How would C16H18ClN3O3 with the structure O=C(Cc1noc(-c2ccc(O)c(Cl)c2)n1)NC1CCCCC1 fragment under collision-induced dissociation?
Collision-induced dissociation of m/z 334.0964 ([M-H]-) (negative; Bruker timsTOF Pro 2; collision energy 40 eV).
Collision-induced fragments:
major [>30%]:
132.009; 150.983; 167.986; 193.989 [C8H3ClN2O2-]; 208.004
moderate [5-30%]:
87.011; 115.007; 122.989; 166.007; 291.091
minor [<5%]:
89.004 [C6HO-]; 139.992; 144.033; 164.998; 172.027; 209.012 [C9H6ClN2O2-]
CCS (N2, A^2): 182.0
